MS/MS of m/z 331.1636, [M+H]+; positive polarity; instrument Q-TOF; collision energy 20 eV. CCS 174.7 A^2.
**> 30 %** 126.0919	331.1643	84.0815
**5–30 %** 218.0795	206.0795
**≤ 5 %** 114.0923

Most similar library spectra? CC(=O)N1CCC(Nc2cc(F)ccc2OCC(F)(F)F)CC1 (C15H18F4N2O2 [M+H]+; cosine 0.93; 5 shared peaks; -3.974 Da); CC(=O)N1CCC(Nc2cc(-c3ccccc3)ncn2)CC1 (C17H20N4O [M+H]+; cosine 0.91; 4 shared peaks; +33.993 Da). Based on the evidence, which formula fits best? C16H21F3N2O2. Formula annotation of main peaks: 218.0795 C10H11F3NO+; 126.0919 C7H12NO+; 84.0815 C5H10N+. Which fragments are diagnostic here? 84.0815 = tetrahydropyridinium (piperidine type). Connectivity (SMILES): CC(=O)N1CCC(Nc2cccc(OCC(F)(F)F)c2C)CC1.
